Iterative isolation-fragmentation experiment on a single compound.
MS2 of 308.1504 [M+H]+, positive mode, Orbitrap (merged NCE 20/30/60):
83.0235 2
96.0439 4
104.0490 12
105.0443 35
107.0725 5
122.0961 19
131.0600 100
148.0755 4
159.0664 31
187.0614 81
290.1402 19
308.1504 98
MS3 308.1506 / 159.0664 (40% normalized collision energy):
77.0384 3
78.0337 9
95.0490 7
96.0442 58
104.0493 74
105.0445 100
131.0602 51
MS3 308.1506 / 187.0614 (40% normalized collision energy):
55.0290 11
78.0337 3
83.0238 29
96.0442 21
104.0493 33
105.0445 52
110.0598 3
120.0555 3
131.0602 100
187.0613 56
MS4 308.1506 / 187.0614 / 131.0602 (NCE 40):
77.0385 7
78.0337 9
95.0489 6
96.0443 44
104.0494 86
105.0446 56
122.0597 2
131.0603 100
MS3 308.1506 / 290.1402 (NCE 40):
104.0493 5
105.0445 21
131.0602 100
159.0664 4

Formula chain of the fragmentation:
C17H18N5O+, minus C9H11NO gives C8H7N4+
C17H18N5O+, minus C8H11N gives C9H7N4O+, minus CN2O gives C8H7N2+
C17H18N5O+, minus H2O gives C17H16N5+
Formula: C17H17N5O
Smiles: Cc1cc(C)cc(NC(=O)Cc2nc(-c3ccccn3)n[nH]2)c1
Name: N~1~-(3,5-DIMETHYLPHENYL)-2-[3-(2-PYRIDYL)-1H-1,2,4-TRIAZOL-5-YL]ACETAMIDE
